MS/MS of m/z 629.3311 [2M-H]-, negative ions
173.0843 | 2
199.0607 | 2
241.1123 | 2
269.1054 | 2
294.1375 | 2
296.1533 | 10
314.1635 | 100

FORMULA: C16H21N5O2
FRAGMENTS: 314.1635 C16H20N5O2-; 296.1533 C16H18N5O-
SMILES: CN1CC(O)C(CC(=O)NCc2cccc(-c3nnc[nH]3)c2)C1
INSTRUMENT: Bruker timsTOF Pro 2
COLLISION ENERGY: 60 eV
CCS: 244.9
